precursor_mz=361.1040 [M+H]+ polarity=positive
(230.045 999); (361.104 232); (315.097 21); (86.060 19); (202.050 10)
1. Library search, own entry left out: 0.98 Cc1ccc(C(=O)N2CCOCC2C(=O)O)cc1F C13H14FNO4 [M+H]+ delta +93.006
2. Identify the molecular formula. C17H16N2O7
3. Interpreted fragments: 230.045 C12H8NO4+
4. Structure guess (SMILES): c1(C(=O)N2CCOC(C(=O)O)C2)ncoc1-c1ccc2c(c1)OCCO2
5. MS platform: Bruker timsTOF Pro 2
6. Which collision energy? 20 eV
7. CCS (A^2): 179.5
